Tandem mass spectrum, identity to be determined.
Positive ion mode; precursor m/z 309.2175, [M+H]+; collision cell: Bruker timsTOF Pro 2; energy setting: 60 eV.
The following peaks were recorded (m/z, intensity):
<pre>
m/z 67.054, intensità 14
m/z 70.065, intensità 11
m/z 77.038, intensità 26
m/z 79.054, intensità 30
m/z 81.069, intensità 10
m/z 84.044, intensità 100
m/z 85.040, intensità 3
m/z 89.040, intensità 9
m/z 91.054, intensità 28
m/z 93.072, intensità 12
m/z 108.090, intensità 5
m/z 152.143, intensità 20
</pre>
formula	C17H28N2O3
smiles	CC(C(=O)N1CCCC1C1CCCCC1O)C1CCC(=O)N1
